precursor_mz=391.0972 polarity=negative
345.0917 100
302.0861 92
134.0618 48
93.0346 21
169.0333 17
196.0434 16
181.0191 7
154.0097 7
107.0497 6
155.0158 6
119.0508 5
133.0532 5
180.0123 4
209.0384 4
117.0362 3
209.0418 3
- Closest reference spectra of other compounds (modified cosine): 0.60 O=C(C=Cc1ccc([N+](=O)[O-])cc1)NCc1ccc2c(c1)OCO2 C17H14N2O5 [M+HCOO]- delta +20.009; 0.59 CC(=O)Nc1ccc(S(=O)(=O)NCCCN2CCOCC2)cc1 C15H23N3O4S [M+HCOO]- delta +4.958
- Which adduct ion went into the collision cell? [M+HCOO]-
- Which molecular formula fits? C17H18N2O4S
- Compound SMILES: CS(=O)(=O)c1ccc(CNC(=O)NC2COc3ccccc32)cc1
- Instrument: Bruker timsTOF Pro 2
- CE: stepped 20/40/60 eV
- CCS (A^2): 194.9
